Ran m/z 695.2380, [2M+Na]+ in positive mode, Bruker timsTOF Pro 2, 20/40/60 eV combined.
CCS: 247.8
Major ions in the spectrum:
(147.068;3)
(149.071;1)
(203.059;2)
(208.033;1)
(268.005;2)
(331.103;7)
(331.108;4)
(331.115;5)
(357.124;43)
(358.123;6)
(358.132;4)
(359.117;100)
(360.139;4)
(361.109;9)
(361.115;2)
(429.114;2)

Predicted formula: C15H20N4O3S
Propose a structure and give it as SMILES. OC(COc1ccccc1)CSc1nnnn1CC1CCCO1
Name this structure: 1-({1-[(oxolan-2-yl)methyl]-1H-1,2,3,4-tetrazol-5-yl}sulfanyl)-3-phenoxypropan-2-ol
